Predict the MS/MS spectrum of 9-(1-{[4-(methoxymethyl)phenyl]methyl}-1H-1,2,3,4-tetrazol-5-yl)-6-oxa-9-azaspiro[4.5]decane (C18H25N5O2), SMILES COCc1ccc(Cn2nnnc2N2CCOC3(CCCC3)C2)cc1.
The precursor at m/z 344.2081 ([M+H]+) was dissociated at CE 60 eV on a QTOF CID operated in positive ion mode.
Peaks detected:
over 30%: 91.055 [C7H7+], 103.055 [C8H7+], 105.071 [C8H9+], 119.050 [C8H7O+]. 5 to 30%: 77.039 [C6H5+], 79.055 [C6H7+], 135.081 [C9H11O+]. up to 5%: 65.039 [C5H5+], 107.086 [C8H11+], 115.055 [C9H7+].
CCS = 180.2
